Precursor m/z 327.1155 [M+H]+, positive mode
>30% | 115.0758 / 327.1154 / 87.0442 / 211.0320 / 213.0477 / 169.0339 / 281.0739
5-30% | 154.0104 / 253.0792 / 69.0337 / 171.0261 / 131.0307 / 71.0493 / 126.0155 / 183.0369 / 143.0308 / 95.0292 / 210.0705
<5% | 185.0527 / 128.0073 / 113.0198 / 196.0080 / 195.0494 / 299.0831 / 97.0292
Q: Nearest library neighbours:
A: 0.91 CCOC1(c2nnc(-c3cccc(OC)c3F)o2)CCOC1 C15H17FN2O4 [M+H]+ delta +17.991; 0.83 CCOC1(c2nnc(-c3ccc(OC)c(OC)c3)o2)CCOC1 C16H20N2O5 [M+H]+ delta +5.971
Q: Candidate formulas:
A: C15H16F2N2O4 (+1.3 ppm), C20H19ClO2 (+2.7 ppm), C13H21F2O5P (-3.8 ppm), C12H20F2N2O4S (-9.1 ppm); 65 CHNOPSFCl formulas within 10 ppm
Q: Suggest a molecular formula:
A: C15H16F2N2O4
Q: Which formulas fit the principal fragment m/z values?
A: 211.0320 C9H5F2N2O2+; 115.0758 C6H11O2+; 87.0442 C4H7O2+
Q: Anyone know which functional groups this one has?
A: methoxy; benzene ring; aryl fluoride
Q: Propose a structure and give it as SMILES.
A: c1(C2(OCC)CCOC2)nnc(-c2c(F)ccc(OC)c2F)o1
Q: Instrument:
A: Bruker timsTOF Pro 2
Q: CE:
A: 20/40/60 eV combined
Q: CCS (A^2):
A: 170.4
